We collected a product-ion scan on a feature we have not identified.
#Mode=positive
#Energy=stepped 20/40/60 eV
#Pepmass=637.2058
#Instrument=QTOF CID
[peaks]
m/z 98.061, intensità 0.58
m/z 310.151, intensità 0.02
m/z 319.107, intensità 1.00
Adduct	[2M+H]+
Formula	C14H14F4N2O2
Smiles	FC(F)(F)C(F)c1cccc(NC(=O)C2CCC(=O)N2C)c1
